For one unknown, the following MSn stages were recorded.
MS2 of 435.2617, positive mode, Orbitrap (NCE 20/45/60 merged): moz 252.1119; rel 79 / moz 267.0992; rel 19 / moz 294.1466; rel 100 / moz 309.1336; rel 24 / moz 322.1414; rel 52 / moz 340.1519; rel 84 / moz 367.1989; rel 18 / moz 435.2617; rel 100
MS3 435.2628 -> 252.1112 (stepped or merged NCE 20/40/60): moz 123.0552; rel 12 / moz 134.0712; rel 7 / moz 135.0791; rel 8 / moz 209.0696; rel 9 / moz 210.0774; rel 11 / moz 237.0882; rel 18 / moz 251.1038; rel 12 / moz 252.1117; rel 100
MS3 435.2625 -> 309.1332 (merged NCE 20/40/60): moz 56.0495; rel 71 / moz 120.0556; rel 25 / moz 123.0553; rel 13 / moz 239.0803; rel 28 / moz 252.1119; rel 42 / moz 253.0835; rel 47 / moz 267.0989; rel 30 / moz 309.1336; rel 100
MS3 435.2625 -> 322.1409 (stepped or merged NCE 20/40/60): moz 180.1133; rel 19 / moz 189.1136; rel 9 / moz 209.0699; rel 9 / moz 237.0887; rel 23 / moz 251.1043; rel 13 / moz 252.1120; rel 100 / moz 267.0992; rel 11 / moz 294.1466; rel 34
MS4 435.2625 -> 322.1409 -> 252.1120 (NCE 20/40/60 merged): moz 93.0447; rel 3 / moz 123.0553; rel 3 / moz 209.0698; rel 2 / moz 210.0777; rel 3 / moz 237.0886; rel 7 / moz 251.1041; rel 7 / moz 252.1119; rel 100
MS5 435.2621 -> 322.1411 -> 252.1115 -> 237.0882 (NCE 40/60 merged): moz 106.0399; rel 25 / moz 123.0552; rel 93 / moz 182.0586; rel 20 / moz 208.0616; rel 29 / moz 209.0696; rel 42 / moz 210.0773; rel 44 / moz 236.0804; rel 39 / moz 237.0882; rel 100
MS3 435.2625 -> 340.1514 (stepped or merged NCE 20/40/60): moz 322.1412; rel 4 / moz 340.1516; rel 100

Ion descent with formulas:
C23H31N8O+ -(C10H19N2O)-> C13H12N6+
C23H31N8O+ -(C8H16N)-> C15H15N7O+
C23H31N8O+ -(C7H15N)-> C16H16N7O+ -(C3H4NO)-> C13H12N6+ -(CH3)-> C12H9N6+
- How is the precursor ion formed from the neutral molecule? [M+H]+
- Chemical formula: C23H30N8O
- Elucidated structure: CN(C)C(=O)c1cc2cnc(Nc3ccc(N4CCNCC4)cn3)nc2n1C1CCCC1
- What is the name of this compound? Ribociclib
